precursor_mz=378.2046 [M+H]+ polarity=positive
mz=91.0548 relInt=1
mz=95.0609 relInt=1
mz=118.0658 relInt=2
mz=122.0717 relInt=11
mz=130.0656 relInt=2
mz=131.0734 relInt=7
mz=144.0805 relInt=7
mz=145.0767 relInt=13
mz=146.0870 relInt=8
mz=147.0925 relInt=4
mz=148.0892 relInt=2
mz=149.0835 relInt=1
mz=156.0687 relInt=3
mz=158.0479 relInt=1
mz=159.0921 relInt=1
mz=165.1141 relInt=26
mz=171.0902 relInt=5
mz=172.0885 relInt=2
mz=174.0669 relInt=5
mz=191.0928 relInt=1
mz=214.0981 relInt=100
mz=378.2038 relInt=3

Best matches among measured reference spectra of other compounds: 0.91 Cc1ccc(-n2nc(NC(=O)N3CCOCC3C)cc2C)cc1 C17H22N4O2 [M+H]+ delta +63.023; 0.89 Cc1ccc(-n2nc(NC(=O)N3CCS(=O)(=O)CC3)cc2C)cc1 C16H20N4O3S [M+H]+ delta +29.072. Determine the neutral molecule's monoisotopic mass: 377.1964. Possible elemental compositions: C20H23N7O (+2.4 ppm), C12H27N9O3S (+4.2 ppm), C10H29FN7O5P (+5.7 ppm); 52 CHNOPSFCl formulas within 10 ppm. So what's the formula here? C20H23N7O. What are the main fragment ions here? 214.0981 C12H12N3O+; 174.0669 C9H8N3O+; 165.1141 C8H13N4+; 122.0717 C6H8N3+. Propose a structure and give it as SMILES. Cc1ccc(-n2nc(NC(=O)N3CCN(c4cnccn4)CC3)cc2C)cc1. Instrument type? Bruker timsTOF Pro 2. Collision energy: 20/40/60 eV combined. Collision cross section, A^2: 201.9.
